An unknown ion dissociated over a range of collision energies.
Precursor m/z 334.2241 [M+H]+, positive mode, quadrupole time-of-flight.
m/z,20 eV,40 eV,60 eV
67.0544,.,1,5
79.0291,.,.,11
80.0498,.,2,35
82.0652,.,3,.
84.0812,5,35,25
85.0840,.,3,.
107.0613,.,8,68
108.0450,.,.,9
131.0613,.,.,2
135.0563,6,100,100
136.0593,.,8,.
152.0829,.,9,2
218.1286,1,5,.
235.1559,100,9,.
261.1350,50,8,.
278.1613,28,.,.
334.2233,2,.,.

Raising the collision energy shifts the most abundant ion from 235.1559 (C12H19N4O+) to 135.0563 (C7H7N2O+).
Fragments: 278.1613 C13H20N5O2+, 261.1350 C13H17N4O2+, 235.1559 C12H19N4O+, 135.0563 C7H7N2O+, 107.0613 C6H7N2+, 84.0812 C5H10N+, 80.0498 C5H6N+, 79.0291 C4H3N2+
Formula: C17H27N5O2
Smiles: CCc1ncncc1C(=O)NC1CCN(C(=O)NC(C)(C)C)CC1
